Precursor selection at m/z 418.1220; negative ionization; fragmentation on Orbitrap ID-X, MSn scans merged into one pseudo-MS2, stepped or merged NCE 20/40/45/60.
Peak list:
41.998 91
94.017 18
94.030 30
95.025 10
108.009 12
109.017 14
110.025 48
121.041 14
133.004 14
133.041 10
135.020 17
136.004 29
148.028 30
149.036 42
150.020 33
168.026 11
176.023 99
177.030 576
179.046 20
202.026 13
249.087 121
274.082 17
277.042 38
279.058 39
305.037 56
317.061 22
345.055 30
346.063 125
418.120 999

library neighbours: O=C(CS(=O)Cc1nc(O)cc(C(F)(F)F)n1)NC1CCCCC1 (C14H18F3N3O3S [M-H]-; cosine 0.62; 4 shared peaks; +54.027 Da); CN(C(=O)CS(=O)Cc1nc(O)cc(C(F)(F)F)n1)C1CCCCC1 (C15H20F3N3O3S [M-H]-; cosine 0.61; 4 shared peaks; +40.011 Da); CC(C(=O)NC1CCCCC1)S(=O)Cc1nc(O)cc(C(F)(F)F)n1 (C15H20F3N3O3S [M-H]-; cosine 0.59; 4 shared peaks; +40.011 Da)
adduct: [M-H]-
formula: C20H19F2N3O5
diagnostic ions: 41.998 = cyanate
smiles: c1c(F)ccc(CNC(=O)c2cn3c(c(O)c2=O)C(=O)N2C(C)CCOC2C3)c1F
name: Dolutegravir
